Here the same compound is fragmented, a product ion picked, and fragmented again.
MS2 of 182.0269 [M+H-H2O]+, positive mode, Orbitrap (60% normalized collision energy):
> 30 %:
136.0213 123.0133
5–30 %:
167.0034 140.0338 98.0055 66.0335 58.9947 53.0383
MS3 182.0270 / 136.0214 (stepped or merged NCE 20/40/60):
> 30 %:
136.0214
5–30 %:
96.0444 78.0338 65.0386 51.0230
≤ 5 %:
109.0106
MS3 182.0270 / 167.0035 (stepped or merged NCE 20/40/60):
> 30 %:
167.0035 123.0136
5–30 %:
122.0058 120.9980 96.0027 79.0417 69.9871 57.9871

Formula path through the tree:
C8H8NO2S+, minus CH2O2 gives C7H6NS+
C8H8NO2S+, minus CH3 gives C7H5NO2S+
Q: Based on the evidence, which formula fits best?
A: C8H9NO3S
Q: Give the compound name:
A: 2-(oxolan-2-yl)-1,3-thiazole-5-carboxylic acid
Q: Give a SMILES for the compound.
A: O=C(O)c1cnc(C2CCCO2)s1
